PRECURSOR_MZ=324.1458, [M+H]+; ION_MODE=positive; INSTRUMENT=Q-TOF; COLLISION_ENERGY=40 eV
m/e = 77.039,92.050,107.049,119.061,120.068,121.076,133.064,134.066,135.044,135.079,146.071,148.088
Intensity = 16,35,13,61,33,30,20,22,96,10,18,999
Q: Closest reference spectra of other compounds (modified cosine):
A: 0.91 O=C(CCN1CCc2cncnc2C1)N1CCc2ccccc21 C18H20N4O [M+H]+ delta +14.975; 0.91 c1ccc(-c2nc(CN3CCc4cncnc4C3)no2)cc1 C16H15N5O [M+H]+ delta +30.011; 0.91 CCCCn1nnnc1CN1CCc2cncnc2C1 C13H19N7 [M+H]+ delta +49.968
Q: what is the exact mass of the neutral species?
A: 323.1382
Q: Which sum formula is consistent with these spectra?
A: C17H17N5O2
Q: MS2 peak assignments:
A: 148.088 C8H10N3+; 120.068 C7H8N2+; 119.061 C7H7N2+; 92.050 C6H6N+
Q: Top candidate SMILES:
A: COc1ccc(-c2nc(CN3CCc4cncnc4C3)no2)cc1
